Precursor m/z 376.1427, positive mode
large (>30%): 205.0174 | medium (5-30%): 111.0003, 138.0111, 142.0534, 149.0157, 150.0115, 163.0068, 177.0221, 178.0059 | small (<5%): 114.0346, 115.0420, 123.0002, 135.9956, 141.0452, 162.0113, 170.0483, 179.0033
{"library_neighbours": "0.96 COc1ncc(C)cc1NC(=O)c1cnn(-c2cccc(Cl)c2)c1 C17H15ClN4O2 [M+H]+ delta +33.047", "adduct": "[M+H]+", "formula": "C19H22ClN3O3", "fragments": "205.0174 C10H6ClN2O+; 142.0534 C9H6N2+; 111.0003 C6H4Cl+", "smiles": "C12(CCOCC1)COCCN(C(=O)c1cnn(-c3cccc(Cl)c3)c1)C2", "instrument": "Bruker timsTOF Pro 2", "collision_energy": "60 eV", "ccs": "189.9"}
